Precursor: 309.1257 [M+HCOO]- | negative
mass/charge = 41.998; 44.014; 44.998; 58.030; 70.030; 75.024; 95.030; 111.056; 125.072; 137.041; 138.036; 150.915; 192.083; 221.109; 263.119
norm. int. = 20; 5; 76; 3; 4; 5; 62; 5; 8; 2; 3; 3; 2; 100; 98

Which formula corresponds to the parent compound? C14H17FN2O2. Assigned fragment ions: 263.119 C14H16FN2O2-, 221.109 C12H14FN2O-, 125.072 C6H9N2O-, 111.056 C5H7N2O-, 95.030 C6H4F-, 75.024 C6H3-, 44.014 CH2NO-, 41.998 CNO-. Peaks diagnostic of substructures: 41.998 = cyanate. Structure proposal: C1CN(C(C)=O)CCC1NC(=O)c1ccc(F)cc1. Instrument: Orbitrap ID-X, MSn scans merged into one pseudo-MS2. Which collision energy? stepped or merged NCE 15/20/40/60.
